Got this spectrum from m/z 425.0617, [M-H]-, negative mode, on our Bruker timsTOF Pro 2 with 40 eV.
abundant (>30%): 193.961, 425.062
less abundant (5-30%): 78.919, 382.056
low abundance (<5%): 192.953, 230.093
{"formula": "C20H19BrN4O2", "smiles": "CC(NC(=O)c1cc2cc(Br)ccc2[nH]1)c1cccc(N2CCNC2=O)c1"}
